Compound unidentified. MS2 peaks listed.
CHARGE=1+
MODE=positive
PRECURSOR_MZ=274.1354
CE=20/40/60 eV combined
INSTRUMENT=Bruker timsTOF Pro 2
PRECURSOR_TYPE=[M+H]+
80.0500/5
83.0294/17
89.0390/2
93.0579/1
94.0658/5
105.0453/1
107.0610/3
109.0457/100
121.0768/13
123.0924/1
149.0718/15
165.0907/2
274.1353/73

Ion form [M+H]+; neutral M computed as 274.1354 - 1.0073 = 273.1281.
Of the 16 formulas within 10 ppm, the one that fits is C15H16FN3O (+1.4 ppm, RDBE 9).
Fragment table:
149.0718 C8H9N2O+, loss of C7H8FN
109.0457 C7H6F+, loss of C8H11N3O; fluorobenzyl
80.0500 C5H6N+, loss of C10H11FN2O
Q: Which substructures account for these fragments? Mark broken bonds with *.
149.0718 *C(=O)C1CC1c1cnn(C)c1
109.0457 *Cc1ccccc1F
We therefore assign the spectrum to c1nn(C)cc1C1CC1C(=O)NCc1ccccc1F, a compound of formula C15H16FN3O.
